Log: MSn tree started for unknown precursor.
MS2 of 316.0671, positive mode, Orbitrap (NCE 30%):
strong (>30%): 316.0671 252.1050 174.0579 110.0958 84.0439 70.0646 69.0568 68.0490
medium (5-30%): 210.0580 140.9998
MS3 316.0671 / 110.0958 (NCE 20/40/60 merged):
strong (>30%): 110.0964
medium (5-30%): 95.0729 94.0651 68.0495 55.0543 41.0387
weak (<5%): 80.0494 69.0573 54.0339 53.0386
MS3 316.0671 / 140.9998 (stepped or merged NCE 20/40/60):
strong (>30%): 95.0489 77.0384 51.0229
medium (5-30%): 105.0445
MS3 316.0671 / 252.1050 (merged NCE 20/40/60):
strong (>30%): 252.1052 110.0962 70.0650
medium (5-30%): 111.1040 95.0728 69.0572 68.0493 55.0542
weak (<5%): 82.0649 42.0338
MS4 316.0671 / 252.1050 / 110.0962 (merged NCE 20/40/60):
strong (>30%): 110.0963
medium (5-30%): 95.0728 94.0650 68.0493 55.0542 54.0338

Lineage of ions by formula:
C13H18NO4S2+, minus C7H13NO2S gives C6H5O2S+
ADDUCT	[M+H]+
FORMULA	C13H17NO4S2
SMILES	O=S(=O)(c1ccccc1)C1CCN(S(=O)(=O)C2CC2)C1
